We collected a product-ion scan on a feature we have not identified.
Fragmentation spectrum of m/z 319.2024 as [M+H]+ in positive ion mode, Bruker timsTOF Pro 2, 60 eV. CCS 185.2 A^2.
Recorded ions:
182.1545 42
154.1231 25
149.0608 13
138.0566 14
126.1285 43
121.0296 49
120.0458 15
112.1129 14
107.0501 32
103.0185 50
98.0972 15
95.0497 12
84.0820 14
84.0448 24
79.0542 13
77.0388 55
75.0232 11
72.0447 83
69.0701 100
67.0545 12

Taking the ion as [M+H]+, the neutral mass is 319.2024 - 1.0073 = 318.1951 Da.
Tolerance 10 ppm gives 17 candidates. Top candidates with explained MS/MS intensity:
C11H26N8OS +0.3 ppm, 88%
C18H26N2O3 +2.5 ppm, 100%
C16H23FN6 -5.3 ppm, 81%
C11H23FN8O2 +7.3 ppm, 81%
Formula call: C18H26N2O3 | +2.5 ppm | RDBE 7
Assign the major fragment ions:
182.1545 C11H20NO+, loss of C7H7NO2
154.1231 C9H16NO+, loss of C9H11NO2
126.1285 C8H16N+, loss of C10H11NO3
121.0296 C7H5O2+, loss of C11H22N2O
107.0501 C7H7O+, loss of C11H20N2O2
103.0185 C7H3O+, loss of C11H24N2O2
77.0388 C6H5+, loss of C12H22N2O3; phenyl
72.0447 C3H6NO+, loss of C15H21NO2
69.0701 C5H9+, loss of C13H18N2O3
Structural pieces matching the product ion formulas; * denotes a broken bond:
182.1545 *CCC(=O)N1CC(C)CCCC1C
154.1231 *C(=O)N1CC(C)CCCC1C
126.1285 *N1CC(C)CCCC1C
121.0296 *Oc1ccc(C(*)=O)cc1
ID: CC1CCCC(C)N(C(=O)CCOc2ccc(C(N)=O)cc2)C1  FORMULA: C18H26N2O3
